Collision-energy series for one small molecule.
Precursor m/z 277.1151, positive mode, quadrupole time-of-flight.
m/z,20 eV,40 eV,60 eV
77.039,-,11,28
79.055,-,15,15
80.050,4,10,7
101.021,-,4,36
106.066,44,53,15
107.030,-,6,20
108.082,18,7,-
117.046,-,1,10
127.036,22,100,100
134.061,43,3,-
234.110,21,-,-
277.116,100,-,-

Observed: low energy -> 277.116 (C15H15F2N2O+) base peak; high energy -> 127.036 (C7H5F2+) base peak.
adduct: [M+H]+
formula: C15H14F2N2O
smiles: O=C(NCc1cc(F)cc(F)c1)c1[nH]ccc1C1CC1
name: 3-cyclopropyl-N-[(3,5-difluorophenyl)methyl]-1H-pyrrole-2-carboxamide
